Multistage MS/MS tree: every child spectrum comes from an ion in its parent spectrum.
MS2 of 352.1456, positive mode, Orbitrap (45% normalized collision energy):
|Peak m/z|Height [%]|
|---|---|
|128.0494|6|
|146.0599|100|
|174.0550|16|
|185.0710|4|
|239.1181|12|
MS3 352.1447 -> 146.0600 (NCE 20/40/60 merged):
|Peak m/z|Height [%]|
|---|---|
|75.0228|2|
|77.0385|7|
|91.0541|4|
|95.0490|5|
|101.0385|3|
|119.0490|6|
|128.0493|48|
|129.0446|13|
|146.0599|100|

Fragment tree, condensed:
C20H19FN3O2+ -(C11H11FN2O)-> C9H8NO+
adduct: [M+H]+
formula: C20H18FN3O2
smiles: O=C(c1ccc2ccccc2n1)N1CCC(COc2ccc(F)cn2)C1
name: 2-(3-{[(5-fluoropyridin-2-yl)oxy]methyl}pyrrolidine-1-carbonyl)quinoline
